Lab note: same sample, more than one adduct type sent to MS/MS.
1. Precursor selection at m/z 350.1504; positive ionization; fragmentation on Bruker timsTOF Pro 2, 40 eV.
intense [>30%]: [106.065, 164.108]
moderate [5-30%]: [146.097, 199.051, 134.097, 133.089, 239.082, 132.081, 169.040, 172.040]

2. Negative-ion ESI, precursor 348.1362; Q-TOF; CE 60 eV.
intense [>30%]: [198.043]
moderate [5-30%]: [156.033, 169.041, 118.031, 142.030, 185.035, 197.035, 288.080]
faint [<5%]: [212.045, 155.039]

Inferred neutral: 349.1431 from 350.1504 as [M+H]+, 349.1435 from 348.1362 as [M-H]-
{"formula": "C20H19N3O3", "fragments": "from the [M-H]- precursor, 198.043 C11H6N2O2-; 197.035 C11H5N2O2-; 185.035 C10H5N2O2-; 169.041 C10H5N2O-; 156.033 C9H4N2O-", "smiles": "CC(O)CN(Cc1nc2c(oc3ccccc32)c(=O)[nH]1)c1ccccc1"}
